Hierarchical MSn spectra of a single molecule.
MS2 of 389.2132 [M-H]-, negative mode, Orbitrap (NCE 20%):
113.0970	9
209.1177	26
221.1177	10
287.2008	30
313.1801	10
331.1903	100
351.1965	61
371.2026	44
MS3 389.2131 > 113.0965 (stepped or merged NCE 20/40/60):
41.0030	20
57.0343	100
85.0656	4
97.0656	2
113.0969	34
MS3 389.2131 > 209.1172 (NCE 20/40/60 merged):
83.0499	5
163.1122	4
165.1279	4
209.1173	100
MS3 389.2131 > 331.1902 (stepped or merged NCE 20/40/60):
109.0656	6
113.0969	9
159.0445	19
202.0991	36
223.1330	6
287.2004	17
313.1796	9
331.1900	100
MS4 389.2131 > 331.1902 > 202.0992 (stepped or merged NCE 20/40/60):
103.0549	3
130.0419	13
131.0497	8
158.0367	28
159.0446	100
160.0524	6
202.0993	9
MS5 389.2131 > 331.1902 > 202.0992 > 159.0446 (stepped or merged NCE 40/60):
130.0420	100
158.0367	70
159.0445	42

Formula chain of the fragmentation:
C20H31F2O5- -(C13H18F2O4)-> C7H13O-
C20H31F2O5- -(C8H14F2O2)-> C12H17O3-
C20H31F2O5- -(F2H4O)-> C20H27O4- -(C7H13O2)-> C13H14O2- -(C3H7)-> C10H7O2-
1. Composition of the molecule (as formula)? C20H32F2O5
2. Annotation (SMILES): CCCCC(F)(F)C(=O)CCC1C(O)CC(=O)C1CCCCCCC(=O)O
3. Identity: Prostan-1-oic acid, 16,16-difluoro-11-hydroxy-9,15-dioxo-, (11alpha)-
